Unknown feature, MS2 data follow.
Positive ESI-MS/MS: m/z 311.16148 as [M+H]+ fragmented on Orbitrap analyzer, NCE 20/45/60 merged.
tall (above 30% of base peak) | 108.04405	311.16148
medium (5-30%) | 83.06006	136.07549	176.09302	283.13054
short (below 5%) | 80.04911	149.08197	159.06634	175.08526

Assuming [M+H]+, subtracting the adduct gives 311.16148 - 1.0073 = 310.1542 Da for the neutral.
Neutral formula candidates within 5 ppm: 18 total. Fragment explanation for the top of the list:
C16H18N6O 0.0 ppm, 100%
C13H19FN6O2 -3.7 ppm, 100%
C15H22N2O5 +4.3 ppm, 64%
Equal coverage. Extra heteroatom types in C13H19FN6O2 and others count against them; C16H18N6O stands (0.0 ppm, RDBE 11).
With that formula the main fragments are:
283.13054 C14H15N6O+, loss of ethylene (C2H4)
176.09302 C8H10N5+, loss of C8H9NO
136.07549 C8H10NO+, loss of C8H9N5
108.04405 C6H6NO+, loss of C10H13N5
83.06006 C4H7N2+, loss of C12H12N4O
Note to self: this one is CCOc1ccc(CNc2cc(-n3ccnc3C)ncn2)cn1, C16H18N6O.
